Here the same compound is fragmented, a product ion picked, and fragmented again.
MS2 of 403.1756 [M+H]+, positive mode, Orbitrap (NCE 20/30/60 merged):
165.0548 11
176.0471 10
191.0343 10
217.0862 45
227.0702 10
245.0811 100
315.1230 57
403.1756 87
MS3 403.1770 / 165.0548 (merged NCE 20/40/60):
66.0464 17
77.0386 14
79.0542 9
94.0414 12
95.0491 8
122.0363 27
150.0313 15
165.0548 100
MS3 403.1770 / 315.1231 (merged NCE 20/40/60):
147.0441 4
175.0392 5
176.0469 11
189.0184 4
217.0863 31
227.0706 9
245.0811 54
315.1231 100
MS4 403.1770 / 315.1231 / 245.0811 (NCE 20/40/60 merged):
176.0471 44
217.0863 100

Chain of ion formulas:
C22H27O7+, minus C4H8O2 gives C18H19O5+, minus C4H6O gives C14H13O4+
What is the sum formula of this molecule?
C22H26O7
Structure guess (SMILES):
c1(=O)ccc2cc3c(cc2o1)OC(C(C)(C)OC(=O)C(C)C)C3OC(=O)C(C)C
